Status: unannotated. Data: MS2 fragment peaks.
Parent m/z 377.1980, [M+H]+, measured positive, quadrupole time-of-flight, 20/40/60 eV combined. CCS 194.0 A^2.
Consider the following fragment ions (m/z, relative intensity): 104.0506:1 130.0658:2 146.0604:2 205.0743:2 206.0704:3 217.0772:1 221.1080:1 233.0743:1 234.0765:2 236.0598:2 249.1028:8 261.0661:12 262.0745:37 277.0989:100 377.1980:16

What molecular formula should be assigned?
C22H24N4O2
Proposed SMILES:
COc1ccccc1-c1nn(-c2ccccc2)cc1C(=O)N(C)C1CCNC1
